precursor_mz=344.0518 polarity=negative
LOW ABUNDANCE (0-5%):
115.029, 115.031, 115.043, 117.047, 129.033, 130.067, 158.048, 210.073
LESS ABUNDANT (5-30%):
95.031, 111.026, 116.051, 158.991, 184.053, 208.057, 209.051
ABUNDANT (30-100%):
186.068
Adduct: [M-H]-
Formula: C16H12FN3O3S
Fragments: 186.068 C10H8N3O-; 95.031 C6H4F-
Smiles: O=c1ccc(-c2cccc(NS(=O)(=O)c3ccc(F)cc3)c2)n[nH]1
Instrument: Bruker timsTOF Pro 2
Collision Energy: 60 eV
Ccs: 177.9
